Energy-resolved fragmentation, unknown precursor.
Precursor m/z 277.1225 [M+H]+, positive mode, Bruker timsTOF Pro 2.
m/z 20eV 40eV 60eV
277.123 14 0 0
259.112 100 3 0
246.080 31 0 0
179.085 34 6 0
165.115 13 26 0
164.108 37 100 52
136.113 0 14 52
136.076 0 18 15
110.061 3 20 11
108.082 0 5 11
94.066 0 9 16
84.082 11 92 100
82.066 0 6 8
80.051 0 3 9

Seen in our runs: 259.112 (C11H19N2O3S+) tops the low-energy scan, 84.082 (C5H10N+) tops the high-energy scan.
Dominant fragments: 259.112 C11H19N2O3S+, 246.080 C10H16NO4S+, 179.085 C6H15N2O2S+, 165.115 C10H15NO+, 164.108 C10H14NO+, 136.113 C9H14N+, 136.076 C8H10NO+, 110.061 C6H8NO+
Elemental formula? C11H20N2O4S
Best-matching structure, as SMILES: CNS(=O)(=O)C1CCCN(C(=O)C2(O)CCC2)C1
Proper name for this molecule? 1-(1-hydroxycyclobutanecarbonyl)-N-methylpiperidine-3-sulfonamide
